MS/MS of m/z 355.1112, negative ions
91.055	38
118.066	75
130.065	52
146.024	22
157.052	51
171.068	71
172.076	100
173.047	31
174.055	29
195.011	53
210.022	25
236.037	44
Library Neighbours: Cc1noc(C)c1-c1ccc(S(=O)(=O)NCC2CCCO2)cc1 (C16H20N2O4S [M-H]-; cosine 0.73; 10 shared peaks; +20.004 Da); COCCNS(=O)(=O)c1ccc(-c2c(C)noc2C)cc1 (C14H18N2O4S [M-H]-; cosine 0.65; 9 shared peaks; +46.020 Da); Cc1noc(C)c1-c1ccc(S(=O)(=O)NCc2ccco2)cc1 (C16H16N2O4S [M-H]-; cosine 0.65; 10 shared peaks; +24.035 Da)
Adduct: [M-H]-
Neutral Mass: 356.1195
Candidate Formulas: C12H14F6N6 (+0.2 ppm), C12H22F5O4P (+2.5 ppm), C19H20N2O3S (-2.8 ppm), C9H15F3N8O4 (+4.6 ppm), C12H20N8OS2 (-4.7 ppm); 52 CHNOPSFCl formulas within 5 ppm
Formula: C19H20N2O3S
Precursor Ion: C19H19N2O3S-
Rdbe: 11
Smiles: C(CNS(=O)(=O)c1ccc(-c2c(C)noc2C)cc1)c1ccccc1
Name: 4-(3,5-DIMETHYL-1,2-OXAZOL-4-YL)-N-(2-PHENYLETHYL)BENZENE-1-SULFONAMIDE
Instrument: Orbitrap ID-X
Collision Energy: NCE 60%
